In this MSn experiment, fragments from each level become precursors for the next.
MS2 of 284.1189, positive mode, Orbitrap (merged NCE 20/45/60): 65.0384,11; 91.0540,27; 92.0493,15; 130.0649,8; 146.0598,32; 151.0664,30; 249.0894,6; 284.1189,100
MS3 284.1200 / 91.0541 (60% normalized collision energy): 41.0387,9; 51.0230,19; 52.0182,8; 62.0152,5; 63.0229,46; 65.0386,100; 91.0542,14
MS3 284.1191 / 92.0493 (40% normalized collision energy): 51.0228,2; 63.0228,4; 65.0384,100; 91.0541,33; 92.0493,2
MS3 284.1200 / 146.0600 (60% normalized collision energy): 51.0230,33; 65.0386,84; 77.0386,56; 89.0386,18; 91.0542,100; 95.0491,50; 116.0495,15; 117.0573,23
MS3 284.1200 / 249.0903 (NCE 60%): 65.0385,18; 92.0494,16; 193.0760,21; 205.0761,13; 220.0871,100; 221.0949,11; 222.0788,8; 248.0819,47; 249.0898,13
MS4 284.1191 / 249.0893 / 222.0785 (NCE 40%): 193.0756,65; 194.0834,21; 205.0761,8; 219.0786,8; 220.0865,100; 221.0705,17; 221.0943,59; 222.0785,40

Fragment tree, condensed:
C16H15FN3O+, minus C9H8FN3O gives C7H7+
C16H15FN3O+, minus CH4F gives C15H11N3O+, minus CHN gives C14H10N2O+
{"adduct": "[M+H]+", "formula": "C16H14FN3O", "class": "Benzodiazines", "smiles": "Nc1ccc2nc(CF)n(-c3ccccc3C)c(=O)c2c1", "name": "afloqualone"}
